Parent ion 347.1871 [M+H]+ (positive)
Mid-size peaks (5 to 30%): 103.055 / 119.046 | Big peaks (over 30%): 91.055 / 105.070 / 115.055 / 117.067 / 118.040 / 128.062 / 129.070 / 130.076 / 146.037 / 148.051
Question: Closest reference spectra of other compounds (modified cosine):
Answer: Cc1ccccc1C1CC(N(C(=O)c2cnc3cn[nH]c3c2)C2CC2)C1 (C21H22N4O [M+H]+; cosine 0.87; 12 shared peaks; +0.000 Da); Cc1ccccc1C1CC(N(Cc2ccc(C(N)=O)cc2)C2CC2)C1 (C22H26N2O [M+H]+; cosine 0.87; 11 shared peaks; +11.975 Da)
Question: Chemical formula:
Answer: C21H22N4O
Question: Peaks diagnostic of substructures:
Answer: 91.055 = benzyl/tropylium
Question: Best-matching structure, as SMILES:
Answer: Cc1ccccc1C1CC(N(C(=O)c2cnc3[nH]ncc3c2)C2CC2)C1
Question: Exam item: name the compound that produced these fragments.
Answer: N-cyclopropyl-N-[3-(2-methylphenyl)cyclobutyl]-1H-pyrazolo[3,4-b]pyridine-5-carboxamide
Question: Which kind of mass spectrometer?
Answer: Bruker timsTOF Pro 2
Question: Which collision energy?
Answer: 60 eV
Question: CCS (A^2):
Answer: 191.4
